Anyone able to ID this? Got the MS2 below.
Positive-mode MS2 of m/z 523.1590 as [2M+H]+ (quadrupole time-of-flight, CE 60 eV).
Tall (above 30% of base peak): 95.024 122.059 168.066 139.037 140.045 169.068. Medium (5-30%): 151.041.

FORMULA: C12H11N3O4
SMILES: O=C(O)C1c2ccoc2CCN1C(=O)c1cn[nH]c1
